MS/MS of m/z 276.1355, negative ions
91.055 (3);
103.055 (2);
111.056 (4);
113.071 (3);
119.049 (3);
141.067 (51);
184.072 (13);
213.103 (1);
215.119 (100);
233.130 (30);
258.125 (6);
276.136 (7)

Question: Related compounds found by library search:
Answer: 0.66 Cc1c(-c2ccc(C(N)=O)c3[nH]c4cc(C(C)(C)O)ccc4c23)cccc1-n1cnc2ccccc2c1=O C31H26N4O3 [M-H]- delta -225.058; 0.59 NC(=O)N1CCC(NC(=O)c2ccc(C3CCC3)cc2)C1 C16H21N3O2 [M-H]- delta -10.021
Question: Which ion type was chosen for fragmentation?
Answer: [M-H]-
Question: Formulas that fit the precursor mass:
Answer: C14H19N3O3 (+0.5 ppm), C9H19F4N3O2 (+5.2 ppm), C12H16FN7 (-8.5 ppm); 12 CHNOPSFCl formulas within 10 ppm
Question: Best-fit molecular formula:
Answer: C14H19N3O3
Question: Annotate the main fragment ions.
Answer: 258.125 C14H16N3O2-, 233.130 C13H17N2O2-, 215.119 C13H15N2O-, 184.072 C7H10N3O3-, 141.067 C6H9N2O2-
Question: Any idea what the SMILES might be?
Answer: NC(=O)N1CCC(NC(=O)C(O)Cc2ccccc2)C1
Question: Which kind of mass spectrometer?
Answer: Bruker timsTOF Pro 2
Question: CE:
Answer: stepped 20/40/60 eV
Question: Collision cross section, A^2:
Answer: 168.3
